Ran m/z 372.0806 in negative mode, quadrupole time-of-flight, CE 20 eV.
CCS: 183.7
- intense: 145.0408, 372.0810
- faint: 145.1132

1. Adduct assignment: [M-H]-
2. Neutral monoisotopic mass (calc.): 373.0874
3. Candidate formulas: C11H18F6NO4P (+0.3 ppm), C18H13F2N3O4 (+1.2 ppm), C13H14ClF2N7O2 (+3.5 ppm), C9H19ClF3N3O7 (+4.1 ppm), C15H23Cl2F2NOS (+8.9 ppm); 132 CHNOPSFCl formulas within 10 ppm
4. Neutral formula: C18H13F2N3O4
5. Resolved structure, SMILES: O=C(CCn1ncc(=O)c2ccccc21)Nc1ccc2c(c1)OC(F)(F)O2
